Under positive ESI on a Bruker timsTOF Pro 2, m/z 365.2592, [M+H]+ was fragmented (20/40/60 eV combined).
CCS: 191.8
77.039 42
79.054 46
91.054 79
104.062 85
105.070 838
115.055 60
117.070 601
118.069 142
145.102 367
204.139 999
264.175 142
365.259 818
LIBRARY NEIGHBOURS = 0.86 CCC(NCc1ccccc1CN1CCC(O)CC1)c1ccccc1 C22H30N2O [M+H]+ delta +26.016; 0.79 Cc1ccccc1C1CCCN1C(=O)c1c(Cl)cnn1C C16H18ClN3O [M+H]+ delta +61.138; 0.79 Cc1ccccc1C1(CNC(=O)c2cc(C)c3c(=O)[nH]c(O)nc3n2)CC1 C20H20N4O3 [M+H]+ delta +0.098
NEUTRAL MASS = 364.2515
CANDIDATE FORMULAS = C24H32N2O (+1.3 ppm), C19H32F4N2 (+4.8 ppm), C18H34F2N2O3 (-5.0 ppm), C18H37ClN2O3 (+7.3 ppm); 18 CHNOPSFCl formulas within 10 ppm
FORMULA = C24H32N2O
DIAGNOSTIC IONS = 91.054 = benzyl/tropylium, 77.039 = phenyl
GROUPS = alcohol, secondary amine, tertiary amine, benzene ring, piperidine
SMILES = C(c1ccccc1CNCc1ccc(C2CCC2)cc1)N1CCC(O)CC1
